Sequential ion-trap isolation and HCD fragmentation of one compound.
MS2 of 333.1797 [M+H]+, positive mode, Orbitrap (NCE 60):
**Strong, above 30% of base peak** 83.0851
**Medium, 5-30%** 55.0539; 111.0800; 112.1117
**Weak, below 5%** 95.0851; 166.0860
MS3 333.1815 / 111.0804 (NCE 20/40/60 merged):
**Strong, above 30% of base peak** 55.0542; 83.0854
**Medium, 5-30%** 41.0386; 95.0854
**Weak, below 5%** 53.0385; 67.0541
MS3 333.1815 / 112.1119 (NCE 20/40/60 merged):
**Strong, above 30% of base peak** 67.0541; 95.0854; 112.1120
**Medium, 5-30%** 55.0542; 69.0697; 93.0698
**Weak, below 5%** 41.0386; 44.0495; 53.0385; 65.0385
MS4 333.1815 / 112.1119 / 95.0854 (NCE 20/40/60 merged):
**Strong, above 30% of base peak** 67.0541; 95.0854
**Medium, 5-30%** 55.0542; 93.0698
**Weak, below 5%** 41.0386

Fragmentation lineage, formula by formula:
C18H25N2O4+, minus C11H14N2O3 gives C7H11O+
C18H25N2O4+, minus C11H11NO4 gives C7H14N+, minus H3N gives C7H11+
Which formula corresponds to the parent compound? C18H24N2O4. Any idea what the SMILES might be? COC(=O)c1ccc(NC(=O)CNC(=O)C2CCCCC2)c(C)c1.
